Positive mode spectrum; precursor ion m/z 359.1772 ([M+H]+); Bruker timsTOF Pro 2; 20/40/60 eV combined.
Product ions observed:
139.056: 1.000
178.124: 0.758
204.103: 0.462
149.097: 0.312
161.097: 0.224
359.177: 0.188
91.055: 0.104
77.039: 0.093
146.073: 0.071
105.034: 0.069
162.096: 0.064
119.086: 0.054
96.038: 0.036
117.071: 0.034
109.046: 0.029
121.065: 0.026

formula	C20H23FN2O3
smiles	COc1ccc2c(c1)CCN(C(=O)NCc1ccc(OC)c(F)c1)CC2
